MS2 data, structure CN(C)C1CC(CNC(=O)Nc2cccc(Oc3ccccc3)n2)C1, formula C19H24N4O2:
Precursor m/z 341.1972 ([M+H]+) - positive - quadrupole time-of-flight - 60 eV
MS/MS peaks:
[77.0386, 20%] <C6H5+>
[91.0296, 31%] <C5H3N2+>
[93.0450, 21%] <C5H5N2+>
[115.0544, 22%]
[119.0242, 30%] <C6H3N2O+>
[142.0655, 16%] <C10H8N+>
[170.0608, 100%] <C11H8NO+>
[213.0670, 45%] <C12H9N2O2+>
CCS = 179.9
